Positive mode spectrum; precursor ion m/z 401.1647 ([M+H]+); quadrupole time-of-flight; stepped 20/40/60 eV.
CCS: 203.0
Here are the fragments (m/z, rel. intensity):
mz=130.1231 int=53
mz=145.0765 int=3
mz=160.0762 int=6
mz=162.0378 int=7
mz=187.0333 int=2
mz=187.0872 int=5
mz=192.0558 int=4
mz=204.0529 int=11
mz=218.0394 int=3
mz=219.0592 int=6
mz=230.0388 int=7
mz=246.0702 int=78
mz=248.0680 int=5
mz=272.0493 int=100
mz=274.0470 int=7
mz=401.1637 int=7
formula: C20H24N4O3S
fragments: 272.0493 C13H10N3O2S+, 246.0702 C12H12N3OS+, 130.1231 C7H16NO+
rdbe: 11
smiles: CC(CC1CCOC1)NC(=O)Nc1nc(-c2ccc3c(c2)CCC(=O)N3)cs1
name: 1-[4-(2-oxo-1,2,3,4-tetrahydroquinolin-6-yl)-1,3-thiazol-2-yl]-3-[1-(oxolan-3-yl)propan-2-yl]urea
